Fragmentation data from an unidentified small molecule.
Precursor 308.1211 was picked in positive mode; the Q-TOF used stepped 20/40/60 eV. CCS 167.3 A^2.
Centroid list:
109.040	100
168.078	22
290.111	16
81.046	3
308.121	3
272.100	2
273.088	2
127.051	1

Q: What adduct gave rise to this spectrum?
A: [M+H]+
Q: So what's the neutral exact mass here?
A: 307.1132
Q: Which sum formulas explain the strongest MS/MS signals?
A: 290.111 C15H14F2N3O+; 168.078 C7H10N3O2+
Q: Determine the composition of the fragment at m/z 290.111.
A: C15H14F2N3O+
Q: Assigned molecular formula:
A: C15H15F2N3O2
Q: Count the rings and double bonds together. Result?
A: 9
Q: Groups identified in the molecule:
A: amide, alcohol, benzene ring, pyrrolidine, imidazole, aryl fluoride
Q: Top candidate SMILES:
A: Cn1cnc(C(=O)N2CC(O)CC2c2ccc(F)c(F)c2)c1
